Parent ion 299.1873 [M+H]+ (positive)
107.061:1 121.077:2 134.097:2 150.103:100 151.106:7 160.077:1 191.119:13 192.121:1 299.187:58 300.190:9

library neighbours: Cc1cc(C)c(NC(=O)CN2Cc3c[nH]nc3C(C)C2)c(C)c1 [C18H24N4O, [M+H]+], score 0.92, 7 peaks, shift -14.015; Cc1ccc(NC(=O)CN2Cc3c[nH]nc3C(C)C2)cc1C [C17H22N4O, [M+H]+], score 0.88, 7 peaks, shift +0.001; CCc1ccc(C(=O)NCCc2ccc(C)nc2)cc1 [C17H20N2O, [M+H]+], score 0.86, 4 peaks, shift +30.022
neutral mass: 298.1794
formula: C17H22N4O
fragments: 191.119 C11H15N2O+, 150.103 C8H12N3+
smiles: CCN(C(=O)CN1Cc2c[nH]nc2C(C)C1)c1ccccc1
instrument: Bruker timsTOF Pro 2
collision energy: 20 eV
ccs: 175.1
